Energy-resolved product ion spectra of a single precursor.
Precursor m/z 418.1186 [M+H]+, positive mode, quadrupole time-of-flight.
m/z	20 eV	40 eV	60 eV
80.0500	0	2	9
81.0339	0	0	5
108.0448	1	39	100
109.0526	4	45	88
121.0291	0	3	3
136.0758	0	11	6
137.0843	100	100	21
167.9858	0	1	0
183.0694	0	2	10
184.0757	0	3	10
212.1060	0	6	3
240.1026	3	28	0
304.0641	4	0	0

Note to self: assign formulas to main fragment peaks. 136.0758 C8H10NO+; 108.0448 C6H6NO+. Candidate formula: C18H19N5O5S. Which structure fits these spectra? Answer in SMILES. CCOc1ccc(NS(=O)(=O)c2ccc(C(=O)NCc3n[nH]c(=O)[nH]3)cc2)cc1.
